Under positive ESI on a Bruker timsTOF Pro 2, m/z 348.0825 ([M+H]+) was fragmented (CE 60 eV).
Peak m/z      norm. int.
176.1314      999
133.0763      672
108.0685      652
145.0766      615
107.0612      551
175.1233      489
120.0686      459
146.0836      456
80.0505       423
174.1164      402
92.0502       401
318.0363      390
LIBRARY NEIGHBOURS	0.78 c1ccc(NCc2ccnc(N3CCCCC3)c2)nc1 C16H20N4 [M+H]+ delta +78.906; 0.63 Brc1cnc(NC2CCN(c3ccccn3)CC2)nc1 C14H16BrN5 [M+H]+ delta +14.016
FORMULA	C15H18BrN5
FRAGMENTS	176.1314 C11H16N2+; 175.1233 C11H15N2+; 146.0836 C9H10N2+; 145.0766 C9H9N2+; 133.0763 C8H9N2+; 120.0686 C7H8N2+; 108.0685 C6H8N2+; 107.0612 C6H7N2+
SMILES	Brc1cnc(NCc2ccnc(N3CCCCC3)c2)nc1
NAME	5-bromo-N-{[2-(piperidin-1-yl)pyridin-4-yl]methyl}pyrimidin-2-amine
